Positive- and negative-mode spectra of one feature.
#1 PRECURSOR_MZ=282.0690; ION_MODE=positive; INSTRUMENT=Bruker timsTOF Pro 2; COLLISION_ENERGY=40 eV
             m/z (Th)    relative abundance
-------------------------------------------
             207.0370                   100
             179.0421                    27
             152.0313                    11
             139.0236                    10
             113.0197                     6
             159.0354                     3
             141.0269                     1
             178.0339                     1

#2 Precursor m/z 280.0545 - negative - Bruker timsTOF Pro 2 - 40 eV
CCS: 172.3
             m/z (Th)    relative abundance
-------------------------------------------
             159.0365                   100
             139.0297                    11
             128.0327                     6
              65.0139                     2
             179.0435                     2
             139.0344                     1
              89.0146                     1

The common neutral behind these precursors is 281.0617 from 282.0690 as [M+H]+; 281.0618 from 280.0545 as [M-H]-.
1. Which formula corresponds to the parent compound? C12H9F2N3O3
2. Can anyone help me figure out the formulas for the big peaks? from the [M-H]- precursor, 159.0365 C9H4FN2-; 139.0297 C9H3N2-
3. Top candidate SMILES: O=C(O)CNC(=O)c1ccn(-c2c(F)cccc2F)n1
